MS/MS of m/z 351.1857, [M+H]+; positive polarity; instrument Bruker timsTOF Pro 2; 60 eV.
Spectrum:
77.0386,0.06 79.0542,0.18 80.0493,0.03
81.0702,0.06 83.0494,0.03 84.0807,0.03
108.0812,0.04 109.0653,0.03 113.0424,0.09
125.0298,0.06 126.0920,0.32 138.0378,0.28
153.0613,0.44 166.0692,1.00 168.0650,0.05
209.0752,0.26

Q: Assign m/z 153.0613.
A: C8H11NS+
Q: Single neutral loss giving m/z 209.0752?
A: C7H14N2O
Q: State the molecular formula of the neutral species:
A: C17H26N4O2S
Q: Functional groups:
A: amide, urea, piperidine, thiazole
Q: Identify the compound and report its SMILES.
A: O=C(NCCc1nc2c(s1)CCCC2)N1CCCC(CC(N)=O)C1
Q: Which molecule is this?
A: 3-(carbamoylmethyl)-N-[2-(4,5,6,7-tetrahydro-1,3-benzothiazol-2-yl)ethyl]piperidine-1-carboxamide
